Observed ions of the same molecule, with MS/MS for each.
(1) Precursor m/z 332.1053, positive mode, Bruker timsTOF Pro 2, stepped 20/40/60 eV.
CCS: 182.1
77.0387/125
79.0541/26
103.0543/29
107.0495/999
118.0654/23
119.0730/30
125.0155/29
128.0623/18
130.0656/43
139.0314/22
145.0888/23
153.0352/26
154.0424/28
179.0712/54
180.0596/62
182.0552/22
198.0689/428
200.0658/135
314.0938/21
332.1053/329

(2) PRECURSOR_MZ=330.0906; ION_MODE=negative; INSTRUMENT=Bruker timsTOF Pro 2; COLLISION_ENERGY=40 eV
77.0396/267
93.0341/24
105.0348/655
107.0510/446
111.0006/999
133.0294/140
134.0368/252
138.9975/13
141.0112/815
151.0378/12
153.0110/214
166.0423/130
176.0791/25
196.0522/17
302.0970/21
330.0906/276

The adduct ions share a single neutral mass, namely 331.0980 from 332.1053 as [M+H]+; 331.0979 from 330.0906 as [M-H]-.
Q: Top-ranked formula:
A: C18H18ClNO3
Q: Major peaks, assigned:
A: from the [M+H]+ precursor, 198.0689 C10H13ClNO+; 180.0596 C10H11ClN+; 179.0712 C10H11O3+; 107.0495 C7H7O+; 77.0387 C6H5+
Q: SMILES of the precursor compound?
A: Oc1ccc(CC(=O)N2CCOC(c3cccc(Cl)c3)C2)cc1
